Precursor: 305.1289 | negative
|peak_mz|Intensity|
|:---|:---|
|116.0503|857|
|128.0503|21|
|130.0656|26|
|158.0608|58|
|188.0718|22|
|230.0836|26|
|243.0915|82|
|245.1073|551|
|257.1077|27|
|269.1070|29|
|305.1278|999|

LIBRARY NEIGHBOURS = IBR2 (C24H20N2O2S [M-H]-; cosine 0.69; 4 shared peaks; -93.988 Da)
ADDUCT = [M-H]-
CANDIDATE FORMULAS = C19H18N2O2 (-2.1 ppm), C12H15FN8O (+2.9 ppm), C11H20ClFN6O (-3.1 ppm), C12H23F4O2P (-3.3 ppm), C12H18N8S (-4.4 ppm); 15 CHNOPSFCl formulas within 5 ppm
FORMULA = C19H18N2O2
FRAGMENTS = 245.1073 C17H13N2-, 243.0915 C17H11N2-, 116.0503 C8H6N-
RDBE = 12
GROUPS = alcohol; benzene ring; indole
NAME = Fusarindole B
SMILES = OCC(O)C(c1c[nH]c2ccccc12)c1c[nH]c2ccccc12
INSTRUMENT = Orbitrap ID-X
COLLISION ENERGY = stepped or merged NCE 20/30/60
